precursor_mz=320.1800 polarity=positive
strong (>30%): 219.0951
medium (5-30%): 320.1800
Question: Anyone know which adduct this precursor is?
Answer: [M+H]+
Question: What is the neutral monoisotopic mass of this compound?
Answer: 319.1718
Question: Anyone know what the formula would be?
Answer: C17H25N3OS
Question: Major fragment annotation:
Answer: 219.0951 C12H15N2S+
Question: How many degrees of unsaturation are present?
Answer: 7
Question: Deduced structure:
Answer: CCCCC(=O)NC(=S)Nc1ccccc1N1CCCCC1
Question: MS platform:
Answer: Orbitrap ID-X
Question: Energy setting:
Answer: NCE 20
